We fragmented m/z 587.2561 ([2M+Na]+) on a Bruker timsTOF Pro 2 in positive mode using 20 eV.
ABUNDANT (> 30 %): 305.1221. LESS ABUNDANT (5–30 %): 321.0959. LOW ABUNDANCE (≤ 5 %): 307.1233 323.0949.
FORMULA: C12H18N4O4
FRAGMENTS: 305.1221 C12H18N4NaO4+
